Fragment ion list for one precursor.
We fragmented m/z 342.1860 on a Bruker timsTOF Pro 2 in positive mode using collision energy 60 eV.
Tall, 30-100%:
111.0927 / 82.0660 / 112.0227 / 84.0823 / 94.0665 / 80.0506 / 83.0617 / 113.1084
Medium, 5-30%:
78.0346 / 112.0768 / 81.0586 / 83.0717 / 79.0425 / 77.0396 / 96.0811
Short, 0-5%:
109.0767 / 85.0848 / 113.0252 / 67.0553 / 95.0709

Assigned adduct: [M+H]+. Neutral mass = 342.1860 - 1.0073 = 341.1787 Da.
Candidates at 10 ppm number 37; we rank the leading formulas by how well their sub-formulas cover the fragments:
C16H27N3O3S +4.1 ppm, 86%
C14H24FN7S -3.1 ppm, 83%
C11H25F2N7OS -6.5 ppm, 81%
C10H28N7O2PS +7.2 ppm, 81%
C9H24FN9O2S +8.7 ppm, 81%
Peak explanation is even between C16H27N3O3S and C14H24FN7S. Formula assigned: C16H27N3O3S (+4.1 ppm, RDBE 5).
Taking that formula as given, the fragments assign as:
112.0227 C5H6NS+, loss of C11H22N2O3
111.0927 C6H11N2+, loss of C10H17NO3S
84.0823 C5H10N+, loss of C11H18N2O3S; tetrahydropyridinium (piperidine type)
83.0617 C4H7N2+, loss of C12H21NO3S
82.0660 C5H8N+, loss of C11H20N2O3S
81.0586 C5H7N+, loss of C11H21N2O3S
80.0506 C5H6N+, loss of C11H22N2O3S
Assigned: 1-(butane-1-sulfonyl)-4-(3-cyclopentyl-1,2,4-oxadiazol-5-yl)piperidine / C16H27N3O3S / n1oc(C2CCN(S(=O)(=O)CCCC)CC2)nc1C1CCCC1
